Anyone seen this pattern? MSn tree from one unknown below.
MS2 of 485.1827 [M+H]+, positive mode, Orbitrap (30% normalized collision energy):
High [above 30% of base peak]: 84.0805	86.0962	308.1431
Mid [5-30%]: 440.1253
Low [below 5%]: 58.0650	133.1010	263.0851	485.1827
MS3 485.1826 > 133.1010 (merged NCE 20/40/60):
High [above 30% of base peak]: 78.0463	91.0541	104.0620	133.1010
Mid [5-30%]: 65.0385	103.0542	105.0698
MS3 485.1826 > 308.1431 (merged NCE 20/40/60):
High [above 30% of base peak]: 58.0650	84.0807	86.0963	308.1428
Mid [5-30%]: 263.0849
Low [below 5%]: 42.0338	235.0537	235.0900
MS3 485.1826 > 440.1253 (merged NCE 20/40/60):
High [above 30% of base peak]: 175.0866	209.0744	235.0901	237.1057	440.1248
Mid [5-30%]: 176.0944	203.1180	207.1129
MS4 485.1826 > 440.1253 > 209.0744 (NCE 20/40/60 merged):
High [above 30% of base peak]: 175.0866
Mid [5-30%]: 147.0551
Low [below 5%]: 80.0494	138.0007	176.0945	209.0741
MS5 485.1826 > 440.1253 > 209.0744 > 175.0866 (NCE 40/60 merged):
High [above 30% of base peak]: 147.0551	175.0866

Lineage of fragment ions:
C22H28F3N4O3S+ -(C7H6F3NO)-> C15H22N3O2S+
C22H28F3N4O3S+ -(C2H7N)-> C20H21F3N3O3S+ -(C10H8F3NO2)-> C10H13N2OS+ -(H2S)-> C10H11N2O+
Q: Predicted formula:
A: C22H27F3N4O3S
Q: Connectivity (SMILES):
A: CN(C)CCCn1c2c(c(SCC(=O)Nc3ccc(OC(F)(F)F)cc3)nc1=O)CCCC2
